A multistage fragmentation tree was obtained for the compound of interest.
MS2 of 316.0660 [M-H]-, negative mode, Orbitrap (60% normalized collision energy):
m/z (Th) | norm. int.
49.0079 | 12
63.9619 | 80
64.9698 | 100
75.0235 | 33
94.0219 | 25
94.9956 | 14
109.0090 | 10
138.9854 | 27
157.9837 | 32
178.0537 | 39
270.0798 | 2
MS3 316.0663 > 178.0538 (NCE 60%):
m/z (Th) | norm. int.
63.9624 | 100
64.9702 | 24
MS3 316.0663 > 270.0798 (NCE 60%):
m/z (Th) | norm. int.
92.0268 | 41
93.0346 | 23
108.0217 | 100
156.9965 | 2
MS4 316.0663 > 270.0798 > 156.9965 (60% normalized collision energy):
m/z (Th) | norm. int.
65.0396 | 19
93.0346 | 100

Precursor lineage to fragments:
C13H15FNO5S- -(C7H3FO2)-> C6H12NO3S-
C13H15FNO5S- -(CH2S)-> C12H13FNO5-
Q: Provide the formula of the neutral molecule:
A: C13H16FNO5S
Q: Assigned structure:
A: COC1CCN(S(=O)(=O)c2ccc(C(=O)O)cc2F)CC1
